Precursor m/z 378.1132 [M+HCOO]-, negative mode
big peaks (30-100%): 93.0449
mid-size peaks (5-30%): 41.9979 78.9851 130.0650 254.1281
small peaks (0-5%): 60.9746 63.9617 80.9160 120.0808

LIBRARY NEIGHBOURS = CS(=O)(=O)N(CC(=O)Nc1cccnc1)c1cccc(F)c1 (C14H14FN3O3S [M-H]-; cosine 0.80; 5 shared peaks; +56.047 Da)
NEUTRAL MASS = 333.1147
FORMULA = C16H19N3O3S
RDBE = 9
INSTRUMENT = Orbitrap ID-X
COLLISION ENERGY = NCE 60%
